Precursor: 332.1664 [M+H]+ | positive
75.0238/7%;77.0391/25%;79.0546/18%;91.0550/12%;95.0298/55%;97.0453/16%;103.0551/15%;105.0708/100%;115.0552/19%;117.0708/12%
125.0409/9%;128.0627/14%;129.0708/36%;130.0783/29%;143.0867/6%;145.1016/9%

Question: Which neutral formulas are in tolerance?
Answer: C12H28ClFN3O2P (-0.1 ppm), C19H22FNO3 (+2.3 ppm), C11H21N7O5 (-3.9 ppm), C12H25N7S2 (-6.5 ppm), C9H26N5O6P (-8.9 ppm); 40 CHNOPSFCl formulas within 10 ppm
Question: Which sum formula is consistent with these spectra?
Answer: C19H22FNO3
Question: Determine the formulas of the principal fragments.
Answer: 145.1016 C11H13+; 125.0409 C7H6FO+; 97.0453 C6H6F+; 95.0298 C6H4F+; 79.0546 C6H7+; 77.0391 C6H5+
Question: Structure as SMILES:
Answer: Cc1ccc(CC(CO)CNC(=O)COc2ccc(F)cc2)cc1
Question: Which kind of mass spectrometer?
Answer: Bruker timsTOF Pro 2
Question: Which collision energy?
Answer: 60 eV
Question: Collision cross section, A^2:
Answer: 178.1
